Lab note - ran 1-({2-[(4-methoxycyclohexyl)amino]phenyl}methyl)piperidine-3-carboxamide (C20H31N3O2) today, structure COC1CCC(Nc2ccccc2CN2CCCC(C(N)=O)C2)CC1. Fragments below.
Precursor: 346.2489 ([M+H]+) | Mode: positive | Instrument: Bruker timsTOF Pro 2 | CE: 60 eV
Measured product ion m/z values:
tall (over 30%): 186.1284, 144.0812, 106.0662, 170.0969 | medium (5 to 30%): 171.1047, 79.0554, 130.0659, 120.0816, 111.0814, 91.0549, 156.0812, 143.0744
Ion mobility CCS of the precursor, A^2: 181.9
